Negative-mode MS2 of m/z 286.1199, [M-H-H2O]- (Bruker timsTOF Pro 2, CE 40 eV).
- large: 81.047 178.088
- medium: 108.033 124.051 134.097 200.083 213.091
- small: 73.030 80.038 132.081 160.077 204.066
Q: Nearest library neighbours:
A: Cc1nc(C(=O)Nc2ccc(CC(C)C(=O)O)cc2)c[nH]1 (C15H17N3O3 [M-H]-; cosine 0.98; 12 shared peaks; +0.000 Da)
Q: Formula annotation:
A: C15H19N3O4
Q: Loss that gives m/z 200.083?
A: C4H6O2
Q: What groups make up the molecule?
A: amide, pyridine, morpholine
Q: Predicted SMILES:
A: NC(=O)C1COCCN1C(=O)c1ccnc(OC2CCC2)c1
Q: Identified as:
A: 4-(2-cyclobutoxypyridine-4-carbonyl)morpholine-3-carboxamide
